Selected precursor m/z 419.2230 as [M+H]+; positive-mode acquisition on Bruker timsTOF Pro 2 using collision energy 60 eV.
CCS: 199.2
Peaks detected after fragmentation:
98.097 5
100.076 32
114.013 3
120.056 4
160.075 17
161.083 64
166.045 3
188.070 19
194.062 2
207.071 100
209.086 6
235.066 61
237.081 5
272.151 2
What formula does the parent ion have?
C20H31N6O2S+
Assign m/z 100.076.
C5H10NO+
Peaks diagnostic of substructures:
100.076 = methylene-morpholinium
MolecularFormula:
C20H30N6O2S
rdbe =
9
What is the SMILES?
CSc1nc2nc(C)c(CC(=O)N3CCCC(CN4CCOCC4)C3)c(C)n2n1
